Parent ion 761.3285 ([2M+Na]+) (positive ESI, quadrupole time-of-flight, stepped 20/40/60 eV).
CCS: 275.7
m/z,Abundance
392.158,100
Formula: C20H23N3O4
Precursor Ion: C40H46N6NaO8+
